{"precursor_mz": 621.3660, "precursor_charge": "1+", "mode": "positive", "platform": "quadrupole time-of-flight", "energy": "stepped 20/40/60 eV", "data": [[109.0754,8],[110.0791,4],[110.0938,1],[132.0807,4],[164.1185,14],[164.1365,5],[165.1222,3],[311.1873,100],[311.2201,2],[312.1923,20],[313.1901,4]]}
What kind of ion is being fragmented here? [2M+H]+
Give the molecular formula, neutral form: C18H22N4O
Determine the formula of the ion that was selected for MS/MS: C36H45N8O2+
Q: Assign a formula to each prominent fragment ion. 311.1873 C18H23N4O+; 164.1185 C9H14N3+; 132.0807 C9H10N+; 109.0754 C6H9N2+
Name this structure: 1-(2,3-dihydro-1H-indol-1-yl)-2-{1-methyl-1H,4H,5H,6H,7H-imidazo[4,5-c]pyridin-5-yl}propan-1-one
Molecular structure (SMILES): CC(C(=O)N1CCc2ccccc21)N1CCc2c(ncn2C)C1
